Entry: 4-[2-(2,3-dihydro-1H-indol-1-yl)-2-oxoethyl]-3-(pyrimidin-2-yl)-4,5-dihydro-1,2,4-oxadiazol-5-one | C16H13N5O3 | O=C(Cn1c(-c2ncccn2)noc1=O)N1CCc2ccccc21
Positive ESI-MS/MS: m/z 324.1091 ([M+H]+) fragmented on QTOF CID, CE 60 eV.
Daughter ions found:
large: 79.029 [C4H3N2+], 106.041 | medium: 118.066 [C8H8N+], 120.081 [C8H10N+] | small: 91.054 [C7H7+], 105.032, 117.058 [C8H7N+], 128.050 [C9H6N+], 132.081 [C9H10N+]
